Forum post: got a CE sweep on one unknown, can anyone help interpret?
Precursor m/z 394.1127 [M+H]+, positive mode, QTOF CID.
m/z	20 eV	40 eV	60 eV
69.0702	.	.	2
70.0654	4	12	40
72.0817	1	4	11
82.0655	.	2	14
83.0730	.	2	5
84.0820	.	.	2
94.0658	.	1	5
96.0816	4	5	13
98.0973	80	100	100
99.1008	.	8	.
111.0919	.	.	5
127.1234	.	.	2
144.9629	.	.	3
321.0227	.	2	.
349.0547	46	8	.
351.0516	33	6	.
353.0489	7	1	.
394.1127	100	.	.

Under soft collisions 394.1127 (C16H26Cl2N3O2S+) leads; under hard collisions 98.0973 (C6H12N+) leads.
fragments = 349.0547 C14H19Cl2N2O2S+; 98.0973 C6H12N+; 96.0816 C6H10N+; 82.0655 C5H8N+; 72.0817 C4H10N+; 70.0654 C4H8N+
formula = C16H25Cl2N3O2S
smiles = CN(C)CCN(C1CCN(C)CC1)S(=O)(=O)c1ccc(Cl)c(Cl)c1
name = 3,4-dichloro-N-[2-(dimethylamino)ethyl]-N-(1-methylpiperidin-4-yl)benzene-1-sulfonamide
